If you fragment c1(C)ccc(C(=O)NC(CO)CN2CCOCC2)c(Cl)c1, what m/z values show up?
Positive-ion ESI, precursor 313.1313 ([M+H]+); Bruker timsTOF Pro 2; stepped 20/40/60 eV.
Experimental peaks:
89.0387 (11, C7H5+), 125.0158 (36, C7H6Cl+), 152.0269 (40, C8H7ClN+), 153.0108 (93, C8H6ClO+), 154.0199 (21, C8H7ClO+), 226.0635 (100, C11H13ClNO2+), 313.1322 (57, C15H22ClN2O3+)
